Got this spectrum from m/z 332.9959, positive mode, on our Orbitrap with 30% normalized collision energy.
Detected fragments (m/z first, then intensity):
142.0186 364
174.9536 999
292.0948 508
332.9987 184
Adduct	[M+Na]+
Formula	C11H11BrN4O2
Precursor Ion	C11H11BrN4NaO2+
